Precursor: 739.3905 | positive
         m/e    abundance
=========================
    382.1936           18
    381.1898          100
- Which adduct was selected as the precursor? [2M+Na]+
- Give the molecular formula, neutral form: C19H26N4O3
- Which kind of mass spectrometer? Bruker timsTOF Pro 2
- Collision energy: 40 eV
- Collision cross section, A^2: 264.4
